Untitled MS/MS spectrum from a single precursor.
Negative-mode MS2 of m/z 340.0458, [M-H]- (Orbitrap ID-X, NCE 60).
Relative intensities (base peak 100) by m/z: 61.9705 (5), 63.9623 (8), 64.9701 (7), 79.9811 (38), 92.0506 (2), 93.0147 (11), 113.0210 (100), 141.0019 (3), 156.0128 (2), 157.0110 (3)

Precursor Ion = C15H12F2NO4S-
Fragments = 141.0019 C6H5O2S-; 113.0210 C6H3F2-; 93.0147 C6H2F-; 79.9811 H2NO2S-; 64.9701 HO2S-; 63.9623 O2S-; 61.9705 NOS-
Formula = C15H13F2NO4S
Smiles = CC(NS(=O)(=O)c1cccc(C(=O)O)c1)c1cc(F)ccc1F
Name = 3-{[1-(2,5-difluorophenyl)ethyl]sulfamoyl}benzoic acid
